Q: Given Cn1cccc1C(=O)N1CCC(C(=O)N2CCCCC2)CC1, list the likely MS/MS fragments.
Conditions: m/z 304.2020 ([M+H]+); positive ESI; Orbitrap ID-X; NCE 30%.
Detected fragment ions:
MZ = [108.044,112.076,195.149,219.113,223.144,304.202]
rel = [100,9,4,17,39,4]
label = ["C6H6NO+","C6H10NO+","C11H19N2O+","C12H15N2O2+","C12H19N2O2+","C17H26N3O2+"]
